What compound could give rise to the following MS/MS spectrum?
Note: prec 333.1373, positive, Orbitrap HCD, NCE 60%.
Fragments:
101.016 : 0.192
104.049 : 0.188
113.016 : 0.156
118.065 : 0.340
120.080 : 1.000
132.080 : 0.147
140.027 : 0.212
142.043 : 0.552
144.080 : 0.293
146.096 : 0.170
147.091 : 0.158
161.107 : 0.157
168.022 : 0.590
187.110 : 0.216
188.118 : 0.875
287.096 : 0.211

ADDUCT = [M+H]+
FORMULA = C16H20N4O2S
SMILES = CCOC(=O)c1sc(N2CCN(c3ccccc3)CC2)nc1N
